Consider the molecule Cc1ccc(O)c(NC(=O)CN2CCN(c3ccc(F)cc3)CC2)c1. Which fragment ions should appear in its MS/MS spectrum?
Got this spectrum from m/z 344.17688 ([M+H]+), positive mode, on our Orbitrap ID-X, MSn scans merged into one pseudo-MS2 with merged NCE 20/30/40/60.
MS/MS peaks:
344.17591 39
193.11343 97
150.07128 48
123.03513 49
122.03990 73
113.03957 34
75.02280 100
70.06495 89
